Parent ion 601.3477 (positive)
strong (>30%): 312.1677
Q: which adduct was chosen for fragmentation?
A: [2M+Na]+
Q: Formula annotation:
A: C16H23N3O2
Q: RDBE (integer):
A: 7
Q: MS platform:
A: Bruker timsTOF Pro 2
Q: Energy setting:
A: 40 eV
Q: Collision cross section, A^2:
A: 245.1
